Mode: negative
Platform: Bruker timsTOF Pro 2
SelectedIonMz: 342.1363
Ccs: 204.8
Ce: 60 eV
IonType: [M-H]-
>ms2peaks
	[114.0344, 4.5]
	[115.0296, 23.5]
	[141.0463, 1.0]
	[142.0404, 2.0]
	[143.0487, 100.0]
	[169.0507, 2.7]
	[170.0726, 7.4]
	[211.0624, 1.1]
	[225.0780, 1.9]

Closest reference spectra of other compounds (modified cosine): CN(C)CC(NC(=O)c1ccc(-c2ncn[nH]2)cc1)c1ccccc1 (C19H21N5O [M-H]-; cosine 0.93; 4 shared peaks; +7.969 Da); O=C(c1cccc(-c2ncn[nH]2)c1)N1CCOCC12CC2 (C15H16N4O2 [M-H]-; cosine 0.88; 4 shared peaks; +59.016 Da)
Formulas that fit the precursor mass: C9H22FN7O4S (-0.7 ppm), C20H17N5O (+0.8 ppm), C9H23Cl2N9O (+9.7 ppm); 52 CHNOPSFCl formulas within 10 ppm
MolecularFormula: C20H17N5O
Give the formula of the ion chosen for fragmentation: C20H16N5O-
To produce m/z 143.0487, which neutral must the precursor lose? C10H9N5
Substructures: amide, nitrile, benzene ring
Please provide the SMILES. C=CCN(Cc1cccc(C#N)c1)C(=O)c1ccc(-c2ncn[nH]2)cc1
